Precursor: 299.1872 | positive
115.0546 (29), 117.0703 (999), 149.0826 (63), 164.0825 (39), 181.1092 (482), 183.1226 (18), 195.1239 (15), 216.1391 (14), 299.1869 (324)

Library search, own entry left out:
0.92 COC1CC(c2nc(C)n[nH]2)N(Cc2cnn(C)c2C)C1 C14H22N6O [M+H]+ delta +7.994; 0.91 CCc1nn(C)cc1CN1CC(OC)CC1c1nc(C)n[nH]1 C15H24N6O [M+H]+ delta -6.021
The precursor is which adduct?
[M+H]+
Elemental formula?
C17H22N4O
Formula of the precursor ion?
C17H23N4O+
Fragment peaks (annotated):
181.1092 C8H13N4O+; 164.0825 C8H10N3O+; 149.0826 C7H9N4+; 117.0703 C9H9+
Please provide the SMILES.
COC1CC(c2nc(C)n[nH]2)N(CC=Cc2ccccc2)C1
Instrument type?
Bruker timsTOF Pro 2
Which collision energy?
20 eV
Collision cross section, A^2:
174.9
